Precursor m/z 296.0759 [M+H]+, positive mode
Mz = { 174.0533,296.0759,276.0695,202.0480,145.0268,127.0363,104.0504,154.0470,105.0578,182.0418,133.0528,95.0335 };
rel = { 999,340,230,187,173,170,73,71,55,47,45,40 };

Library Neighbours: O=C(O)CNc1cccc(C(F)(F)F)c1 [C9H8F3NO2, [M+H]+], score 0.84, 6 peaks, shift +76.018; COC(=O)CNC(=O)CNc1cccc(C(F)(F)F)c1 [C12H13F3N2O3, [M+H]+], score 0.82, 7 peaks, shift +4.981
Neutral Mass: 295.0681
Formula: C12H8F3N5O
Neutral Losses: FH (hydrogen fluoride) to 276.0695
Smiles: N#Cc1nncn1CC(=O)Nc1ccc(C(F)(F)F)cc1
Instrument: Bruker timsTOF Pro 2
Collision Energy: stepped 20/40/60 eV
Ccs: 174.2
